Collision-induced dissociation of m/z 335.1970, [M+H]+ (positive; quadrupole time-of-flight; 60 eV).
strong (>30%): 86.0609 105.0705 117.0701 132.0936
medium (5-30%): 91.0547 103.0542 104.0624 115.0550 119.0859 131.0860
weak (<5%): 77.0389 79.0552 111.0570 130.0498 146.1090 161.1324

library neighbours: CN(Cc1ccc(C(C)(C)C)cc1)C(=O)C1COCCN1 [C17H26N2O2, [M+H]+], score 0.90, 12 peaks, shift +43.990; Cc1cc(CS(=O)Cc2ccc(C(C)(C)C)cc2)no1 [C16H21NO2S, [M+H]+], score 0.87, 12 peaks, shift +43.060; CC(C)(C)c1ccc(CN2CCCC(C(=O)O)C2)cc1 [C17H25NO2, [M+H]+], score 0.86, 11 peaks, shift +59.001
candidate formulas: C18H26N2O4 (+1.4 ppm), C11H23F5N6 (-2.1 ppm), C16H23FN6O (-6.0 ppm); 27 CHNOPSFCl formulas within 10 ppm
formula: C18H26N2O4
diagnostic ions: 91.0547 = benzyl/tropylium, 77.0389 = phenyl
rdbe: 7
smiles: CC(C)(CC)c1ccc(CNC(=O)N2CCOC(C(=O)O)C2)cc1
